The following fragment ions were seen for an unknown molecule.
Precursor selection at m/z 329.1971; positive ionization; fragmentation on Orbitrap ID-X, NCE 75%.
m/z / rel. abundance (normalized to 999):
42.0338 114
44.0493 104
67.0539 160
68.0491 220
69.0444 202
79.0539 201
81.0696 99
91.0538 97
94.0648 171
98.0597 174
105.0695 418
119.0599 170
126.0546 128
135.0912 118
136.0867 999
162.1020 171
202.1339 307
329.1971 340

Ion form [M+H]+; neutral M computed as 329.1971 - 1.0073 = 328.1898.
Formula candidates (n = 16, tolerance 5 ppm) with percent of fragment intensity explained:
C18H24N4O2 -0.3 ppm, 100%
C13H25ClN8 +2.3 ppm, 84%
C11H24N10S -2.4 ppm, 84%
C15H25FN4O3 -3.8 ppm, 100%
C11H21FN10O +4.4 ppm, 97%
Result: C18H24N4O2 (-0.3 ppm, RDBE 9). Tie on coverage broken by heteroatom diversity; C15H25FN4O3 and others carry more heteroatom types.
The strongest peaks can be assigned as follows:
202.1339 C12H16N3+, loss of C6H9NO2
162.1020 C9H12N3+, loss of C9H13NO2
136.0867 C7H10N3+, loss of C11H15NO2
119.0599 C7H7N2+, loss of C11H18N2O2
105.0695 C8H9+, loss of C10H16N4O2
98.0597 C5H8NO+, loss of C13H17N3O
94.0648 C6H8N+, loss of C12H17N3O2
79.0539 C6H7+, loss of C12H18N4O2
68.0491 C4H6N+, loss of C14H19N3O2
Structure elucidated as CN1CC2(CC3CCC(C2)N3c2ccnc(C3CC3)n2)OCC1=O; its formula is C18H24N4O2.
